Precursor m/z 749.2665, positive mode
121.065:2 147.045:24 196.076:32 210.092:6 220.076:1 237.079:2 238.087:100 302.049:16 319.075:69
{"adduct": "[2M+H]+", "neutral_mass": "374.1300", "formula": "C19H22N2O4S", "precursor_ion": "C38H45N4O8S2+", "fragments": "238.087 C15H12NO2+; 196.076 C13H10NO+; 147.045 C9H7O2+", "smiles": "C(C)(C)(C)NS(=O)(=O)c1cccc(NC(=O)c2ccc3c(c2)CCO3)c1", "name": "N-[3-(tert-butylsulfamoyl)phenyl]-2,3-dihydro-1-benzofuran-5-carboxamide", "instrument": "Bruker timsTOF Pro 2", "collision_energy": "60 eV", "ccs": "265.4"}
